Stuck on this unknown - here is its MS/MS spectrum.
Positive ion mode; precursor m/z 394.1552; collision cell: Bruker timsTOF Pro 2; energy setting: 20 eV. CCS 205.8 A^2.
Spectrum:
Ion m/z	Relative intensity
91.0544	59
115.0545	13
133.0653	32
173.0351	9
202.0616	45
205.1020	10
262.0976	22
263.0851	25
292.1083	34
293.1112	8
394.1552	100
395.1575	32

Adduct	[M+H]+
Neutral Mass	393.1477
Precursor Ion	C25H20N3O2+
Fragments	292.1083 C17H14N3O2+, 202.0616 C10H8N3O2+, 91.0544 C7H7+
Formula	C25H19N3O2
Groups	amide, benzene ring, alkyne
Smiles	O=C(NCC#Cc1ccccc1)c1nn(Cc2ccccc2)c(=O)c2ccccc12
